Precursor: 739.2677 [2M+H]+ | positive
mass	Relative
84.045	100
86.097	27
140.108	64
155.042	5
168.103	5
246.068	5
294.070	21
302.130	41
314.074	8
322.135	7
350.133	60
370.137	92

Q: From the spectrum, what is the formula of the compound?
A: C17H18F3N3O3
Q: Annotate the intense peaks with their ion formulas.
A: 370.137 C17H19F3N3O3+, 302.130 C16H17FN3O2+, 140.108 C8H14NO+, 86.097 C5H12N+, 84.045 C4H6NO+
Q: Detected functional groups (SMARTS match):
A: lactam; benzene ring; aryl fluoride
Q: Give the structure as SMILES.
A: CC(C)CN1CC(c2nc(-c3cc(OC(F)F)ccc3F)no2)CC1=O
Q: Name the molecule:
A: 4-{3-[5-(difluoromethoxy)-2-fluorophenyl]-1,2,4-oxadiazol-5-yl}-1-(2-methylpropyl)pyrrolidin-2-one
Q: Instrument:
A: Bruker timsTOF Pro 2
Q: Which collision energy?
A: 60 eV
Q: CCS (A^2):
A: 250.2
